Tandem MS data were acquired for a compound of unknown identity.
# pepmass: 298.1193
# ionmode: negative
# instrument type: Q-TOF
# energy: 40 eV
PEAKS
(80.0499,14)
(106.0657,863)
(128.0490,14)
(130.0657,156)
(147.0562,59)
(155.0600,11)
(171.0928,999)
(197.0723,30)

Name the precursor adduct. [M-H]-
What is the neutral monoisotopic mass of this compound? 299.1270
Calculated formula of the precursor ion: C16H16N3O3-
Major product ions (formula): 171.0928 C11H11N2-, 147.0562 C8H7N2O-
Give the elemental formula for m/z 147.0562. C8H7N2O-
Name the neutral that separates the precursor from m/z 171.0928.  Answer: C5H5NO3
State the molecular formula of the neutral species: C16H17N3O3
RDBE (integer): 10
Notes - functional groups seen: carboxylic acid, amide, benzene ring, pyrazole
What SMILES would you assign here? Cc1ccccc1-n1ncc(C(=O)NC2(C(=O)O)CC2)c1C
